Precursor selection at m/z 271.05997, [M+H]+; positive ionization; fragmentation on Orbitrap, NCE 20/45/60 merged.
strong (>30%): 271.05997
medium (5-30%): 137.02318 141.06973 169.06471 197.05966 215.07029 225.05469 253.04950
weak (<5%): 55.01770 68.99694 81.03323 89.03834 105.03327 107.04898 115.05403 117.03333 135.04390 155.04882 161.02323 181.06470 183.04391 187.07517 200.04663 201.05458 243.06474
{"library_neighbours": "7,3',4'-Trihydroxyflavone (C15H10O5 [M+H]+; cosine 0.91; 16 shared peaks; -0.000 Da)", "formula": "C15H10O5", "precursor_ion": "C15H11O5+", "fragments": "253.04950 C15H9O4+; 225.05469 C14H9O3+", "np_class": "Shikimates and Phenylpropanoids > Isoflavonoids > Isoflavones", "name": "3',4',7-Trihydroxyisoflavone", "smiles": "O=c1c(-c2ccc(O)c(O)c2)coc2cc(O)ccc12", "reported_from": "Streptomyces avermitilis, Dalbergia odorifera, Streptomyces cavourensis, among others"}
